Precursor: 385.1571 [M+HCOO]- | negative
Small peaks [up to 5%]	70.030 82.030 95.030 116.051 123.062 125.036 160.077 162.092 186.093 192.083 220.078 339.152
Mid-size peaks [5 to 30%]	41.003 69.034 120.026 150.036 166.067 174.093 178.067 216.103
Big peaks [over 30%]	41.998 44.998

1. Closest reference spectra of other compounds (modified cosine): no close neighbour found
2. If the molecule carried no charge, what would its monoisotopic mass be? 340.1587
3. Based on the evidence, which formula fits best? C20H21FN2O2
4. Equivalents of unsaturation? 11
5. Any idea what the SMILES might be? Cc1ccc(CN2CC(C(=O)CNc3ccc(F)cc3)CC2=O)cc1
6. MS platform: Orbitrap ID-X
7. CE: NCE 60
